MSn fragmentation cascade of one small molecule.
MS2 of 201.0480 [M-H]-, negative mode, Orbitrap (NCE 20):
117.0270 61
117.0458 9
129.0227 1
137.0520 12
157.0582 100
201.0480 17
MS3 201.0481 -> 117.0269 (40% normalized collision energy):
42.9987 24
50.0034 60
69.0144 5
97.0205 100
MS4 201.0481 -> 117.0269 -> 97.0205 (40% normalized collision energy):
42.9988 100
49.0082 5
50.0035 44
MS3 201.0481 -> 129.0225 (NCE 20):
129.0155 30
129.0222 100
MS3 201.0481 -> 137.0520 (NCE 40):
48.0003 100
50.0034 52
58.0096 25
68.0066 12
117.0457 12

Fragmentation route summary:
C8H7F2N2O2- -(C4H4O2)-> C4H3F2N2- -(FH)-> C4H2FN2-
C8H7F2N2O2- -(CHFO2)-> C7H6FN2-
{"formula": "C8H8F2N2O2", "smiles": "O=C(O)c1cn(C2CC2)nc1C(F)F"}
